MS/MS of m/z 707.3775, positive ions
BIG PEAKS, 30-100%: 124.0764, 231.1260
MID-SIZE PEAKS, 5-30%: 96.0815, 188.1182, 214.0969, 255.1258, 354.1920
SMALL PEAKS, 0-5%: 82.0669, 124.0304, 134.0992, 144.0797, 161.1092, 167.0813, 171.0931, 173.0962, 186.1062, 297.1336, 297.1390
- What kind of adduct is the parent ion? [2M+H]+
- Which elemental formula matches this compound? C19H23N5O2
- Exercise: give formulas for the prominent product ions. 214.0969 C12H12N3O+; 188.1182 C11H14N3+; 124.0764 C7H10NO+
- Molecular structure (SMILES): Cc1ccc(-n2cc(NC(=O)NC3CC(=O)N(C4CC4)C3)cn2)c(C)c1
- Instrument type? Bruker timsTOF Pro 2
- CE: 60 eV
- CCS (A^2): 270.4
